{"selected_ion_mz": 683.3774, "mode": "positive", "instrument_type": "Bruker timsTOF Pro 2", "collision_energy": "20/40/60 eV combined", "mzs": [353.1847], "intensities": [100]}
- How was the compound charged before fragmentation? [2M+Na]+
- Top-ranked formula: C19H26N2O3
- Assign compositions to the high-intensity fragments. 353.1847 C19H26N2NaO3+
